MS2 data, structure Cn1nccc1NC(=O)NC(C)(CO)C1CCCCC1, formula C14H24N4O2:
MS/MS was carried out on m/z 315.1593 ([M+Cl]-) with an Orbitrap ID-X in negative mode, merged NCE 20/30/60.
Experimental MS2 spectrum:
large: 182.118 279.182 315.158
medium: 41.998 96.056
small: 81.033
